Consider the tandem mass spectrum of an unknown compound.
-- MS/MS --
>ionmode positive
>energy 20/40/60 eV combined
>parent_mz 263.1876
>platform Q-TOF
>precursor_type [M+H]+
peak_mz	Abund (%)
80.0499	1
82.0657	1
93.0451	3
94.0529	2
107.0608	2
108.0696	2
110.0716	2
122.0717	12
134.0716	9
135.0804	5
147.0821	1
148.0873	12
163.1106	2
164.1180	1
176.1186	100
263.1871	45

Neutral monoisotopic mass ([M+H]+): 263.1876 - 1.0073 = 262.1803 Da
Candidates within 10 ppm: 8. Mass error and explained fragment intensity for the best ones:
C11H23FN4O2 -0.7 ppm, 3%
C12H27N2O2P -2.6 ppm, 89%
C13H27ClN2O -3.3 ppm, 85%
C14H22N4O +3.7 ppm, 100%
C7H19FN10 +9.6 ppm, 82%
Looks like C14H22N4O is the answer: fragments fit, +3.7 ppm, RDBE 6.
The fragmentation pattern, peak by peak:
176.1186 C10H14N3+, loss of morpholine (C4H9NO)
148.0873 C8H10N3+, loss of C6H13NO
135.0804 C9H11O+, loss of C5H12N4
134.0716 C7H8N3+, loss of C7H15NO
122.0717 C6H8N3+, loss of C8H15NO
Here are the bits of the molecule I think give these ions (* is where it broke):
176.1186 *CC1CCCN1c1cc(C)ncn1
134.0716 *CCN(*)c1cc(C)ncn1
122.0717 *CN(*)c1cc(C)ncn1
In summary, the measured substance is Cc1cc(N2CCCC2CN2CCOCC2)ncn1, of composition C14H22N4O.
FYI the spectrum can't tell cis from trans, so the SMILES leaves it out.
